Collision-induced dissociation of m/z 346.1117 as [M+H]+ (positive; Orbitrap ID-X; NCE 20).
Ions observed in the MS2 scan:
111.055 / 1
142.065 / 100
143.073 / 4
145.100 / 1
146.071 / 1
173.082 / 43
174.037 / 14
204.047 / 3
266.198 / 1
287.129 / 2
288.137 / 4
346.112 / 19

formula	C19H15N5S
smiles	Cn1c2ccccc2n2c(SCc3cnc4ccccc4c3)nnc12
